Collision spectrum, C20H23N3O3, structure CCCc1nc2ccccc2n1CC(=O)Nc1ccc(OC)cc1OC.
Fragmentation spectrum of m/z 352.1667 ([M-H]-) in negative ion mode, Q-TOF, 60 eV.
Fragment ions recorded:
Mz:94.029, y:2
Mz:117.045, y:2
Mz:121.018, y:21
Mz:122.024, y:24
Mz:130.055, y:31
Mz:143.062, y:100
Mz:149.012, y:92
Mz:157.077, y:8
Mz:159.092, y:12
Mz:164.035, y:2
